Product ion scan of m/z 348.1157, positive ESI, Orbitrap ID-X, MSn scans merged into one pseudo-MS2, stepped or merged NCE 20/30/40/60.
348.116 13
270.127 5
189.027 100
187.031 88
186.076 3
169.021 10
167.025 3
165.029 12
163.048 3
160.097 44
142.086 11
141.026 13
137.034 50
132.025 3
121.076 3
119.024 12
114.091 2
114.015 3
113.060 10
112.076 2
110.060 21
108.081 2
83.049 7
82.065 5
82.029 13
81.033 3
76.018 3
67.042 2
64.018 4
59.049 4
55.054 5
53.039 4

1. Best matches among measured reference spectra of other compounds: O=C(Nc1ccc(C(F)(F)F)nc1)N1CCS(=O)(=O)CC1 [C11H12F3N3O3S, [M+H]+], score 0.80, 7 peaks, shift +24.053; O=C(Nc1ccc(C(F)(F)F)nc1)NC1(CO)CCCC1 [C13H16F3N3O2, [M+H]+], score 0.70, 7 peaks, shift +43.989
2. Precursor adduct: [M+H]+
3. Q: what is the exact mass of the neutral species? 347.1093
4. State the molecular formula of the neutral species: C14H16F3N3O4
5. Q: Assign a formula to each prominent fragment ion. 189.027 C7H4F3N2O+; 165.029 C7H5N2O3+; 160.097 C7H14NO3+; 141.026 C6H3F2N2+; 137.034 C6H5N2O2+; 119.024 C6H3N2O+; 110.060 C6H8NO+; 82.029 C4H4NO+
6. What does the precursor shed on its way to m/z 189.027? C7H13NO3
7. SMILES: COCC1(C(=O)O)CCN(C(=O)Nc2ccc(C(F)(F)F)nc2)C1
